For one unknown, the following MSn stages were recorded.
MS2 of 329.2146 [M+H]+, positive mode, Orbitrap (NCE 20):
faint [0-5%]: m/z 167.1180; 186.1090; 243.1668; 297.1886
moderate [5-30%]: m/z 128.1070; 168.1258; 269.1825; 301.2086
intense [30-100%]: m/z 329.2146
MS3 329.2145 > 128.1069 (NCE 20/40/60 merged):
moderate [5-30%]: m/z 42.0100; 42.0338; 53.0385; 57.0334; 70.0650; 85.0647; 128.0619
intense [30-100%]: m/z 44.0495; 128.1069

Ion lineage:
C16H27F2N4O+ -(C9H13F2N3)-> C7H14NO+
{"formula": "C16H26F2N4O", "smiles": "COC1CCN(Cc2cn(CCC3CCCC3(F)F)nn2)CC1"}
